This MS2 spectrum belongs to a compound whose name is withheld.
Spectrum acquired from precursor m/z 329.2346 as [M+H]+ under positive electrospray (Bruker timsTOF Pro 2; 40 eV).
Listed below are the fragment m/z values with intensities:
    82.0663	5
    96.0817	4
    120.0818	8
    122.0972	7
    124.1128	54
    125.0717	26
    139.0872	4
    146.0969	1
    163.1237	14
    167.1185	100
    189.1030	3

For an [M+H]+ ion, the uncharged species has mass 329.2346 - 1.0073 = 328.2273 Da.
How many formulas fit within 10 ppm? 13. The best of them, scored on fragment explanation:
C16H29FN4O2 -0.4 ppm, 98%
C17H33N2O2P -2.0 ppm, 98%
C19H28N4O +3.1 ppm, 100%
C16H32N4OS -7.2 ppm, 98%
The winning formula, C19H28N4O, shows a +3.1 ppm deviation and RDBE 8.
Breaking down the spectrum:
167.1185 C9H15N2O+, loss of C10H14N2
163.1237 C10H15N2+, loss of C9H14N2O
125.0717 C6H9N2O+, loss of C13H20N2
124.1128 C8H14N+, loss of C11H15N3O
120.0818 C8H10N+, loss of C11H19N3O
Fragmentation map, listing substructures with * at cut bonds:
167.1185 *C(=O)NC1CCN(CC=C)CC1
163.1237 *N1CCN(c2ccccc2)CC1
125.0717 *C(=O)NC1CCN(*)CC1
124.1128 *C1CCN(CC=C)CC1
The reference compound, C=CCN1CCC(NC(=O)N2CCN(c3ccccc3)CC2)CC1, has the formula C19H28N4O.
